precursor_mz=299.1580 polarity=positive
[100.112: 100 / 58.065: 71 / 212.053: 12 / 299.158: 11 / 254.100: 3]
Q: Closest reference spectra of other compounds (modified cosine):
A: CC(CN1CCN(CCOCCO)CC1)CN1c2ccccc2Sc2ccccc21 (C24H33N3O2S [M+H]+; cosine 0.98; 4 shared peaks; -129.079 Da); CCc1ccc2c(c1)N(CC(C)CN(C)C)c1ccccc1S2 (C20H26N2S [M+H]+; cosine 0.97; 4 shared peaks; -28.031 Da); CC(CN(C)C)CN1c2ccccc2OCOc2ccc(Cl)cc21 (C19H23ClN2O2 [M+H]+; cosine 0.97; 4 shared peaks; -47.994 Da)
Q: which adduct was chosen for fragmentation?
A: [M+H]+
Q: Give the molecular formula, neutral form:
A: C18H22N2S
Q: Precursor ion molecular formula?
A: C18H23N2S+
Q: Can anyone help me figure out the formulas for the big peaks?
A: 212.053 C13H10NS+; 100.112 C6H14N+; 58.065 C3H8N+
Q: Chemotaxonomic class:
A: Benzothiazines / Phenothiazines
Q: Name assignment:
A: trimeprazine
Q: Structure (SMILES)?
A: CC(CN(C)C)CN1c2ccccc2Sc2ccccc21
Q: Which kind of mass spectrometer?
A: Orbitrap ID-X
Q: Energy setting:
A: NCE 30
